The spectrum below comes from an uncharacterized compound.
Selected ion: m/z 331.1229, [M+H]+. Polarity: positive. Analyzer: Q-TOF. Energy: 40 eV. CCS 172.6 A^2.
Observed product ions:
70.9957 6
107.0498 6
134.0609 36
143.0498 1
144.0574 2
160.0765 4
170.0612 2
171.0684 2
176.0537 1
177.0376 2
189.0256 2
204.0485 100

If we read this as [M+H]+, the neutral should be 331.1229 - 1.0073 = 330.1156 Da.
Of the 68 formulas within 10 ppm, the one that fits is C16H18N4O2S (+1.7 ppm, RDBE 10).
What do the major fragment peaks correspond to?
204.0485 C11H10NOS+, loss of C5H9N3O
107.0498 C7H7O+, loss of C9H12N4OS
Cleavage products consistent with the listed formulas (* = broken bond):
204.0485 *Cc1csc(-c2ccccc2OC)n1
107.0498 *c1ccccc1OC
So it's COc1ccccc1-c1nc(CN(C)Cc2noc(C)n2)cs1, which fits C16H18N4O2S.
Positional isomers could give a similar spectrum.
